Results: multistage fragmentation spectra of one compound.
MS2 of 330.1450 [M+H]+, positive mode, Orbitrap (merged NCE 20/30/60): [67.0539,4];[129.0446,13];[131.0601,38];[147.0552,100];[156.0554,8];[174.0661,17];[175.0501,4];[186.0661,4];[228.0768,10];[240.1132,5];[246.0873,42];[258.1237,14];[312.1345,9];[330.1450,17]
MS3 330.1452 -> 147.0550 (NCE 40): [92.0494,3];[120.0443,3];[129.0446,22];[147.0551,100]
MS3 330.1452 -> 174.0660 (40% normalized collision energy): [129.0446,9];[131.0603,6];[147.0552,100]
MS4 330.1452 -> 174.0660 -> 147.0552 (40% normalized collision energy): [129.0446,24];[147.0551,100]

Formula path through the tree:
C17H20N3O4+ -(C8H12O3)-> C9H8N3O+ -(CHN)-> C8H7N2O+
Top-ranked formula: C17H19N3O4
Annotation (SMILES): O=C(O)CCN(C(=O)c1nccc2cccnc12)C1CCOCC1
